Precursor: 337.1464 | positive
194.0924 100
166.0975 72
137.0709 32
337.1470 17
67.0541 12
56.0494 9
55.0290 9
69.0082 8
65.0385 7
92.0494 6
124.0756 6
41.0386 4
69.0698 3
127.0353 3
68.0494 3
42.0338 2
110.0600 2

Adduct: [M+H-2H2O]+
Formula: C22H20N4O2
Precursor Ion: C22H17N4+
Instrument: Orbitrap ID-X, MSn scans merged into one pseudo-MS2
Collision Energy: NCE 20/30/40/60 merged
